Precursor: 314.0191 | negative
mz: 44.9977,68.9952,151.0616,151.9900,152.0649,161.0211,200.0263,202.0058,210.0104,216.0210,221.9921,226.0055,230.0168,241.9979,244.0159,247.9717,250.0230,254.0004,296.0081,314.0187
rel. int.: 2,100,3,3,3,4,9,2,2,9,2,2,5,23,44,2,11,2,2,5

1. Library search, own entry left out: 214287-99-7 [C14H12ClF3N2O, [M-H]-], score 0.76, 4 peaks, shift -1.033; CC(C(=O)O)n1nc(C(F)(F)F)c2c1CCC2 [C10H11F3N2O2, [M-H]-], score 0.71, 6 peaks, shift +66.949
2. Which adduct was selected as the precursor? [M-H]-
3. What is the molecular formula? C14H9ClF3NO2
4. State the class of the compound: Organoheterocyclic compounds > Benzoxazines
5. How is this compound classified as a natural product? Alkaloids > Tryptophan alkaloids
6. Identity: efavirenz
7. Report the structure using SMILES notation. O=C1Nc2ccc(Cl)cc2C(C#CC2CC2)(C(F)(F)F)O1
8. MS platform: Orbitrap ID-X
9. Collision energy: NCE 30
